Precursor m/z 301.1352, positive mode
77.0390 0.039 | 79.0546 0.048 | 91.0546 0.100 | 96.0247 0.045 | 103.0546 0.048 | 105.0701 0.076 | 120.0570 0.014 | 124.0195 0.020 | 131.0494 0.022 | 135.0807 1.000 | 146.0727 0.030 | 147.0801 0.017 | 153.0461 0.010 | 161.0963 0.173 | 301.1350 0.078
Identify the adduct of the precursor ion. [M+H]+. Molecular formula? C17H17FN2O2. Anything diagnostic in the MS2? 91.0546 = benzyl/tropylium, 77.0390 = phenyl. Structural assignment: COc1ccc2c(c1)N(C(=O)c1ncccc1F)CCCC2. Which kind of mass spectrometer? Bruker timsTOF Pro 2. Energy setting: stepped 20/40/60 eV. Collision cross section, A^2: 165.4.
